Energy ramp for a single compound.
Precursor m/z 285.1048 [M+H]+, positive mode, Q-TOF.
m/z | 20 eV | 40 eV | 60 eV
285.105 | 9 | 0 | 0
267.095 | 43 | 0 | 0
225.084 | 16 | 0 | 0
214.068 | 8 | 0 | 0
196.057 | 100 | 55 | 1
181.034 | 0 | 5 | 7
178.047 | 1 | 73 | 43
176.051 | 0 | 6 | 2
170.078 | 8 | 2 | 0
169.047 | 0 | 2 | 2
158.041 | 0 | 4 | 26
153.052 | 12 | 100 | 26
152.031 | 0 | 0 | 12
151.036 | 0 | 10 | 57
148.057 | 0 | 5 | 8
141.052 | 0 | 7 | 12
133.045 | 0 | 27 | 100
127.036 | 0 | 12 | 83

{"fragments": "267.095 C13H13F2N2O2+; 225.084 C11H11F2N2O+; 196.057 C10H8F2NO+; 178.047 C10H6F2N+; 153.052 C9H7F2+; 152.031 C8H4F2N+; 151.036 C9H5F2+; 141.052 C8H7F2+", "formula": "C13H14F2N2O3", "smiles": "O=C(O)CCNC(=O)N1CCc2c(F)cc(F)cc2C1"}
